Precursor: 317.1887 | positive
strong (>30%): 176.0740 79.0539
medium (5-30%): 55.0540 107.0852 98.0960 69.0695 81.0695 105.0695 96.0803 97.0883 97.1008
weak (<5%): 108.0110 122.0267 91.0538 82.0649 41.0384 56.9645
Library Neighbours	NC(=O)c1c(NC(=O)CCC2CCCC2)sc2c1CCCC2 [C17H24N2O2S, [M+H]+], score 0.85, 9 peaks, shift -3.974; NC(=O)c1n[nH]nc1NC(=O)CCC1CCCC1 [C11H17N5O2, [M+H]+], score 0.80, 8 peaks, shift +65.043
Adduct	[M+H]+
Candidate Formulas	C12H26F2N2O5 (+1.4 ppm), C15H28N2O3S (-2.0 ppm), C8H25FN8O2S (+2.9 ppm), C15H25F5O (-3.6 ppm); 11 CHNOPSFCl formulas within 5 ppm
Formula	C15H28N2O3S
Fragments	176.0740 C7H14NO2S+; 79.0539 C6H7+; 55.0540 C4H7+
Groups	amide; sulfonamide; piperidine
Smiles	CS(=O)(=O)N1CCC(CNC(=O)CCC2CCCC2)CC1
Instrument	Orbitrap ID-X
Collision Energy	NCE 60%
